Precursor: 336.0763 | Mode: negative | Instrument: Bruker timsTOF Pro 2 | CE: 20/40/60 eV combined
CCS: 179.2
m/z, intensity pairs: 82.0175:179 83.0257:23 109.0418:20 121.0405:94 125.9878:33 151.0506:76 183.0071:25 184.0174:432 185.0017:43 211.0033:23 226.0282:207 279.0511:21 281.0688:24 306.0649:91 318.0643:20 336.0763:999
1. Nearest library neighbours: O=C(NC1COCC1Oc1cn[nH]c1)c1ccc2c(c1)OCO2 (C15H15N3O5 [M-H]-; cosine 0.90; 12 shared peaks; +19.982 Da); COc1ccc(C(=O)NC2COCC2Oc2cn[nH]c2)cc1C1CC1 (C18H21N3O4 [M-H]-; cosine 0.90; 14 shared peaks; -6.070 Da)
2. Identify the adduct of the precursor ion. [M-H]-
3. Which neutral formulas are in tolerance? C15H16ClN3O4 (+1.9 ppm), C10H16ClF4N3O3 (+5.8 ppm), C11H20N3O5PS (-7.6 ppm), C8H21ClFN5O2S2 (+7.9 ppm), C19H16NO3P (-9.5 ppm); 84 CHNOPSFCl formulas within 10 ppm
4. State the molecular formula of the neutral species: C15H16ClN3O4
5. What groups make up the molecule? amide; methoxy; benzene ring; pyrazole; aryl chloride
6. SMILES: COc1ccc(C(=O)NC2COCC2Oc2cn[nH]c2)cc1Cl
7. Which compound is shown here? 3-chloro-4-methoxy-N-[(3S,4S)-4-(1H-pyrazol-4-yloxy)oxolan-3-yl]benzamide
